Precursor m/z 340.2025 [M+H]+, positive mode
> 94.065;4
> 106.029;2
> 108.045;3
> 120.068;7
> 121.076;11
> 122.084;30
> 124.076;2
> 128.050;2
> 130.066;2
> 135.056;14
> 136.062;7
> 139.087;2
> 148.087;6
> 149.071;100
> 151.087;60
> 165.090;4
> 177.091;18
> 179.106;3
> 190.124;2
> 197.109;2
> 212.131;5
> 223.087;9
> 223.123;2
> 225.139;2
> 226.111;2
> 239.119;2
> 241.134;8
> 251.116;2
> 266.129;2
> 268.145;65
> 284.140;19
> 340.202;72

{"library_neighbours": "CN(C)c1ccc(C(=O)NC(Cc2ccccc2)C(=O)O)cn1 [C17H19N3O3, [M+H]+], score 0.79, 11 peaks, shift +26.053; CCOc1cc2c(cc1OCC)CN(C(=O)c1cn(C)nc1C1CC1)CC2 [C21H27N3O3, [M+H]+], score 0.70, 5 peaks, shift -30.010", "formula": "C20H25N3O2", "groups": "amide; benzene ring; pyridine; morpholine", "smiles": "CN(C)c1ccc(C(=O)N2CC(c3ccccc3)OCC2(C)C)cn1", "instrument": "Bruker timsTOF Pro 2", "collision_energy": "40 eV", "ccs": "180.3"}
